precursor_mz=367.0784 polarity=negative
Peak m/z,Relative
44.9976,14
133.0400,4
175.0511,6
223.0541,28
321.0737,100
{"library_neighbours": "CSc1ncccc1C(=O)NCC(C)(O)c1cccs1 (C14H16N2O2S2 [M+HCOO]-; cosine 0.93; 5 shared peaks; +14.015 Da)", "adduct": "[M+HCOO]-", "candidate_formulas": "C10H19ClN6S2 (+0.3 ppm), C10H11ClN10O (-1.2 ppm), C15H18N2O2S2 (-2.4 ppm), C11H21ClF2O4S (-4.7 ppm), C12H19O8P (-4.8 ppm); 43 CHNOPSFCl formulas within 5 ppm", "formula": "C15H18N2O2S2", "neutral_losses": "CH2O2 (formic acid from the adduct) to 321.0737", "groups": "amide; alcohol; thioether; pyridine; thiophene", "smiles": "CSc1ncccc1C(=O)NCC(C)(O)Cc1ccsc1", "name": "N-{2-hydroxy-2-[(thiophen-3-yl)methyl]propyl}-2-(methylsulfanyl)pyridine-3-carboxamide", "instrument": "Orbitrap ID-X", "collision_energy": "NCE 20%"}
